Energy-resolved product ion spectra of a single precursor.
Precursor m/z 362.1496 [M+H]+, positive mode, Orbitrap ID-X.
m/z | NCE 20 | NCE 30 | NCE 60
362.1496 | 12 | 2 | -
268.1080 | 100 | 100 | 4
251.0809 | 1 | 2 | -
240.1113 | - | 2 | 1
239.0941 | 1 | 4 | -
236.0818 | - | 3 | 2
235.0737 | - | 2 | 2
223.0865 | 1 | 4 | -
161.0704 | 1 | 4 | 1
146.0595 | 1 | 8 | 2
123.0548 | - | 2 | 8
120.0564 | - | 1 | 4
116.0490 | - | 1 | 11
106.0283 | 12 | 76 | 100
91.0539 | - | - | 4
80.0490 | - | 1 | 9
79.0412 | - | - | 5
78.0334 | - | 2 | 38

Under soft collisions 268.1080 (C15H14N3O2+) leads; under hard collisions 106.0283 (C6H4NO+) leads.
1. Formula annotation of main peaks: 268.1080 C15H14N3O2+; 116.0490 C8H6N+; 106.0283 C6H4NO+; 78.0334 C5H4N+
2. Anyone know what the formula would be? C21H19N3O3
3. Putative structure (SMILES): c1ccncc1C(=O)NN=Cc1ccc(OC)c(COc2ccccc2)c1
